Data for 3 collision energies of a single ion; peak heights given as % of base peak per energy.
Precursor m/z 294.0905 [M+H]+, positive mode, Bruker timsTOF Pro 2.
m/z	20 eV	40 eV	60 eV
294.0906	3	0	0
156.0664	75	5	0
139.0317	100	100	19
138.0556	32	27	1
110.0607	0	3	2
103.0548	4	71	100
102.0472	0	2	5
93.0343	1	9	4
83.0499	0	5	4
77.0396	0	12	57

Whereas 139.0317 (C8H8Cl+) is the most intense fragment under gentle conditions, 103.0548 (C8H7+) prevails under harsh ones.
{"formula": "C15H16ClNO3", "name": "N-[(1R)-1-(4-chlorophenyl)ethyl]-5-(hydroxymethyl)-3-methylfuran-2-carboxamide", "smiles": "Cc1cc(CO)oc1C(=O)NC(C)c1ccc(Cl)cc1"}
